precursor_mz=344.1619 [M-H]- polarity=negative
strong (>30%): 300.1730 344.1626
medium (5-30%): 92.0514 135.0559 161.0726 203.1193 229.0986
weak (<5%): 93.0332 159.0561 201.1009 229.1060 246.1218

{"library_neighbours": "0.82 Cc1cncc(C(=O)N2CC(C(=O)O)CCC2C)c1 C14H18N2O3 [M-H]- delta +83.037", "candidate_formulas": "C18H23N3O4 (+0.9 ppm), C11H20F5N7 (-2.5 ppm), C17H28ClNO4 (-4.4 ppm); 47 CHNOPSFCl formulas within 10 ppm", "formula": "C18H23N3O4", "fragments": "300.1730 C17H22N3O2-; 135.0559 C7H7N2O-; 92.0514 C6H6N-", "neutral_losses": "CO2 (carbon dioxide) to 300.1730", "smiles": "Cc1ncc(C(=O)O)cc1C(=O)N1CCC(C(=O)N2CCCC2)CC1", "instrument": "Bruker timsTOF Pro 2", "collision_energy": "stepped 20/40/60 eV", "ccs": "185.2"}
